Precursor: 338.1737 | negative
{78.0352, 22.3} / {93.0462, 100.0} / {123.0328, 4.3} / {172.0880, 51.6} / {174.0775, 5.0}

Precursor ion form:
[M-H]-
Candidate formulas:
C17H21N7O (+0.6 ppm), C15H26N5O2P (-4.2 ppm), C11H23F2N7O3 (-6.1 ppm), C21H25NO3 (-7.3 ppm); 32 CHNOPSFCl formulas within 10 ppm
Give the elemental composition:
C17H21N7O
Anyone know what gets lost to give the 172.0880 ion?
C7H10N4O
Structure, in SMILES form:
CCc1c(C(=O)NCc2nncn2C(C)C)cnn1-c1ccccn1
Instrument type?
Bruker timsTOF Pro 2
Energy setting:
40 eV
Collision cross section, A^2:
187.5
